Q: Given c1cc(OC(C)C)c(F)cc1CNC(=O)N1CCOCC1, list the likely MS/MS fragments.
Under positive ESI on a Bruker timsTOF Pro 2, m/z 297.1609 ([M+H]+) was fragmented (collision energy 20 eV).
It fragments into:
88.0758:3 114.0552:100 125.0400:97 143.0821:35 167.0874:14 297.1596:5
Ion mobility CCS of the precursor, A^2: 174.5
